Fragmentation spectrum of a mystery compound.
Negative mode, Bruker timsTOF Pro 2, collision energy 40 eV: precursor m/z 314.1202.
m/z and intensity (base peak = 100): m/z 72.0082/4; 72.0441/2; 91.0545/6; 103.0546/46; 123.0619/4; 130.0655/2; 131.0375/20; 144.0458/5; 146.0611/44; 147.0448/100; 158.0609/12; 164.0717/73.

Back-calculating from [M-H]-, 314.1202 + 1.0073 yields a neutral mass of 315.1275 Da.
Candidates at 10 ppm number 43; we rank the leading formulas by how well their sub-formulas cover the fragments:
C18H18FNO3 +1.3 ppm, 100%
C15H19F2NO4 -2.3 ppm, 100%
C10H17N7O5 -5.2 ppm, 100%
No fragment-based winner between C18H18FNO3 and C10H17N7O5; C18H18FNO3 is assigned (+1.3 ppm, RDBE 10).
Annotated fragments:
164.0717 C9H10NO2-, loss of C9H7FO
158.0609 C10H8NO-, loss of C8H9FO2
147.0448 C9H7O2-, loss of C9H10FNO
146.0611 C9H8NO-, loss of C9H9FO2
144.0458 C9H6NO-, loss of C9H11FO2
131.0375 C8H5NO-, loss of C10H12FO2
123.0619 C8H8F-, loss of C10H9NO3
103.0546 C8H7-, loss of C10H10FNO3
91.0545 C7H7-, loss of C11H10FNO3
Annotation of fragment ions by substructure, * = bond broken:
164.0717 *NC(Cc1ccccc1)C(=O)O
147.0448 *C(Cc1ccccc1)C(=O)O
123.0619 *C(C)c1ccccc1F
91.0545 *Cc1ccccc1
We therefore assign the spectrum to C(=O)(O)C(Cc1ccccc1)NC(=O)C(C)c1ccccc1F, a compound of formula C18H18FNO3.
